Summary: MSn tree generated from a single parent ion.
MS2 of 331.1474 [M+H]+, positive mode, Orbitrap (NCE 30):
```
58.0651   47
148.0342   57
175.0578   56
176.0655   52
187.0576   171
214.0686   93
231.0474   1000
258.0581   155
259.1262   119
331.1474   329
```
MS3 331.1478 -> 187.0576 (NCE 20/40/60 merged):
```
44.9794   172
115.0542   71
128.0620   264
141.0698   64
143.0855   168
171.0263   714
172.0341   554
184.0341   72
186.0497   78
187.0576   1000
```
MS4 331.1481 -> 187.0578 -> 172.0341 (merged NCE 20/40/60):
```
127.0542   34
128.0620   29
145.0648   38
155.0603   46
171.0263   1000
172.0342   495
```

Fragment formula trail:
C18H23N2O2S+ -(C6H12N2O2)-> C12H11S+ -(CH3)-> C11H8S+
Formula: C18H22N2O2S
Smiles: CCOC(=O)C(C#N)(CCN(C)C)c1csc2ccc(C)cc12
